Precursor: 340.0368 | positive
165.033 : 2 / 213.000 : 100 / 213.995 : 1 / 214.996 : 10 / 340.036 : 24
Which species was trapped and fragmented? [M+Na]+. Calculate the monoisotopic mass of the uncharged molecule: 317.0468. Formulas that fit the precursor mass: C12H13F2N3OS2 (+2.4 ppm), C17H10F3NS (-3.2 ppm), C19H8FNO3 (-3.9 ppm), C9H17FNO6PS (-7.1 ppm), C7H13F5NO5P (+7.7 ppm); 70 CHNOPSFCl formulas within 10 ppm. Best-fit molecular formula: C12H13F2N3OS2. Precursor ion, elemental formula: C12H13F2N3NaOS2+. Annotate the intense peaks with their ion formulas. 213.000 C5H8N3NaOS2+. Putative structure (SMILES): CN(C)c1nc(CS(=O)Cc2c(F)cccc2F)ns1. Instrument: Bruker timsTOF Pro 2. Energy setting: 20 eV. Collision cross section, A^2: 172.9.
